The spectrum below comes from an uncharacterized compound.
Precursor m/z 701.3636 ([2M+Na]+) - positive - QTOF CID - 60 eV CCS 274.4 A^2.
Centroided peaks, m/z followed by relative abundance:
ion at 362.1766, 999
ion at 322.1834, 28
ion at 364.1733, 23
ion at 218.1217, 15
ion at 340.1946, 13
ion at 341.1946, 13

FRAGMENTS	362.1766 C18H29NNaO3S+
FORMULA	C18H29NO3S
SMILES	C1C(CO)C(c2ccccc2)CCN1S(=O)(=O)CCC(C)(C)C
